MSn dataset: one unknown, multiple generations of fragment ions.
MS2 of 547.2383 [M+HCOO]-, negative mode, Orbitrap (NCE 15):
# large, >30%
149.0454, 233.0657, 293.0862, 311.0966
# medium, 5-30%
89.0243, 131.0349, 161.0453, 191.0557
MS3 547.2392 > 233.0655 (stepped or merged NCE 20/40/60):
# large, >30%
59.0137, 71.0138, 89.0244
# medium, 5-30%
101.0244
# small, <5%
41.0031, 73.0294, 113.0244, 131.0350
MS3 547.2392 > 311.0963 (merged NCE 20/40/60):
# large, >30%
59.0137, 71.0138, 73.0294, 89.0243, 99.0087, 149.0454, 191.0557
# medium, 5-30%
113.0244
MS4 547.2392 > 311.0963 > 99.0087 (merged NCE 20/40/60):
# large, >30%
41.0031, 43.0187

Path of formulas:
C25H39O13- -(C16H26O6)-> C9H13O7-
C25H39O13- -(C14H20O3)-> C11H19O10- -(C7H16O7)-> C4H3O3-
Question: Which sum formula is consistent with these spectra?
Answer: C24H38O11
Question: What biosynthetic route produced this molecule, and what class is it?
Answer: Terpenoids > Apocarotenoids
Question: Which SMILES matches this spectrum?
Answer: C1(O)C(OC2C(OC(C)C=CC3C(C)=CC(=O)CC3(C)C)OC(CO)C(O)C2O)OCC1(O)CO
Question: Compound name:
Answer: Salvionoside B
Question: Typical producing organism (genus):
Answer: Trifolium
